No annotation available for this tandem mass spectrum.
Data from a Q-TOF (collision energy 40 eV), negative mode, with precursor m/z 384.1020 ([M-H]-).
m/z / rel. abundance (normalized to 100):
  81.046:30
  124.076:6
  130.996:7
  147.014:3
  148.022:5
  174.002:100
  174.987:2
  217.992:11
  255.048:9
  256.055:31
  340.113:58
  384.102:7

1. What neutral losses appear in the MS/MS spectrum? CO2 (carbon dioxide) to 340.113
2. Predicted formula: C19H19N3O4S
3. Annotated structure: Cc1cc(C(=O)Nc2ccc3sc(C(=O)O)cc3c2)n(C2CCOCC2)n1
